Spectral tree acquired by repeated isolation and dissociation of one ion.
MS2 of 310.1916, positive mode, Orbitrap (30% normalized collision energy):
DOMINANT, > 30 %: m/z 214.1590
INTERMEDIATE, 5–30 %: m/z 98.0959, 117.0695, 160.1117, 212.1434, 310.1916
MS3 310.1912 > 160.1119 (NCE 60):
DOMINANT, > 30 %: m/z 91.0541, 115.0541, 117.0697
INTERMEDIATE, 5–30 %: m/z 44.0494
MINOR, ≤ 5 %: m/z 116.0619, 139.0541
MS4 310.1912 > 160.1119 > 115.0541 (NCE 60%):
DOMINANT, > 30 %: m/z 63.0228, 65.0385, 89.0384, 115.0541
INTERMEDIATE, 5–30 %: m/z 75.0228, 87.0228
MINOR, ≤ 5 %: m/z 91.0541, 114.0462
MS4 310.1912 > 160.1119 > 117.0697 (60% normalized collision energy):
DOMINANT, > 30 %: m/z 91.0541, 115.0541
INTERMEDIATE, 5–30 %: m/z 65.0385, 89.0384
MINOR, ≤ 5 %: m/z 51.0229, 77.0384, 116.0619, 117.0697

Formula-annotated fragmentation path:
C19H24N3O+ -(C8H10N2O)-> C11H14N+ -(C2H7N)-> C9H7+
C19H24N3O+ -(C8H10N2O)-> C11H14N+ -(C2H5N)-> C9H9+
Anyone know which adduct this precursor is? [M+H]+. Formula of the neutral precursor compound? C19H23N3O. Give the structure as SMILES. c1cnc(OCC2CCCN(C3Cc4ccccc4C3)C2)nc1.
